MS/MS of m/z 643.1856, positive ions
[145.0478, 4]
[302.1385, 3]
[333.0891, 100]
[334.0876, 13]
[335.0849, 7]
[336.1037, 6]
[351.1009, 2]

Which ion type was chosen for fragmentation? [2M+Na]+
Formula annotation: C14H18N2O4S
Instrument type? Bruker timsTOF Pro 2
Collision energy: 40 eV
Collision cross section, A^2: 244.1
